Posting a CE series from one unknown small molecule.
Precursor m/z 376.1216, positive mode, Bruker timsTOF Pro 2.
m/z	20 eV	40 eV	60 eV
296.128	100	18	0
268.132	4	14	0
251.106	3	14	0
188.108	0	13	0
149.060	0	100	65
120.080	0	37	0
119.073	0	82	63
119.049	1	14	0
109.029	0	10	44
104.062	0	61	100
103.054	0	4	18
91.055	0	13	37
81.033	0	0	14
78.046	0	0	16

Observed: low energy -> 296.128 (C18H18NO3+) base peak; high energy -> 104.062 (C8H8+) base peak.
{"adduct": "[M+H]+", "fragments": "296.128 C18H18NO3+, 268.132 C17H18NO2+, 251.106 C17H15O2+, 188.108 C12H14NO+, 149.060 C9H9O2+, 120.080 C8H10N+, 119.073 C8H9N+, 119.049 C8H7O+", "formula": "C19H21NO5S", "smiles": "CC1Oc2ccccc2OC1C(=O)NCc1ccc(CS(C)(=O)=O)cc1"}
